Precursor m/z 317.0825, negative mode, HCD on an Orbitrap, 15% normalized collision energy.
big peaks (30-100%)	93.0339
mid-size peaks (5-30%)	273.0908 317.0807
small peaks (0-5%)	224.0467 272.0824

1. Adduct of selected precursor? [M-H]-
2. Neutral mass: 318.0892
3. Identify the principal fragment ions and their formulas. 273.0908 C19H13O2-, 93.0339 C6H5O-
4. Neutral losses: CO2 (carbon dioxide) to 273.0908
5. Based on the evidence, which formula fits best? C20H14O4
6. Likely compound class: Benzofurans / Benzofuranones
7. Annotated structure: O=C1OC(c2ccc(O)cc2)(c2ccc(O)cc2)c2ccccc21
8. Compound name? phenolphthalein
